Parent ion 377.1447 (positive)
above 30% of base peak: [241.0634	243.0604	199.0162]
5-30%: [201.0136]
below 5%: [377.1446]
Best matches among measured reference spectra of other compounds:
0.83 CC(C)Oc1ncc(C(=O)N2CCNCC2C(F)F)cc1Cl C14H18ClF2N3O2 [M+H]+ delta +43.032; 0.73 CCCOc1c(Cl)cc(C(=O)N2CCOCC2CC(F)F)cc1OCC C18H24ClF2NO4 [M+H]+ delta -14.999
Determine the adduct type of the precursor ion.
[M+H]+
Possible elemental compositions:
C19H25N2O2PS (0.0 ppm), C16H24O10 (+1.3 ppm), C17H23ClF2N2O3 (+2.4 ppm), C15H25ClF4N2S (+3.0 ppm), C12H28N2O7S2 (+9.7 ppm); 115 CHNOPSFCl formulas within 10 ppm
What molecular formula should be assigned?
C17H23ClF2N2O3
Structure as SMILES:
CCCOc1c(Cl)cc(C(=O)N2CCNCC2C(F)F)cc1OCC
Proper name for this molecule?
1-(3-chloro-5-ethoxy-4-propoxybenzoyl)-2-(difluoromethyl)piperazine
Instrument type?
Bruker timsTOF Pro 2
Energy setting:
20 eV
Collision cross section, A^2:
196.9
